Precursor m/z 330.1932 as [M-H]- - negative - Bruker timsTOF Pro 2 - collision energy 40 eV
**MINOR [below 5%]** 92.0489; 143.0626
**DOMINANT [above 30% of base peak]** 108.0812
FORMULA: C17H25N5O2
GROUPS: amide; alcohol
SMILES: CC(C)c1[nH]ccc1C(=O)NCC1CC(c2nncn2C)CC1O
